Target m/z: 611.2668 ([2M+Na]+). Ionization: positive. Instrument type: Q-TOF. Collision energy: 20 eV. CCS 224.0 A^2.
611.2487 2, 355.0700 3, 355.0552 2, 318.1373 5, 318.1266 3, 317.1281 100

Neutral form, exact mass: 294.1380
Which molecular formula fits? C15H19FN2O3
